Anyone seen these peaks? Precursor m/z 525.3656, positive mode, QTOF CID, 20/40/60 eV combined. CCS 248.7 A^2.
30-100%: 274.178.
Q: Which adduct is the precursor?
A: [2M+Na]+
Q: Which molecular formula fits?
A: C15H25NO2
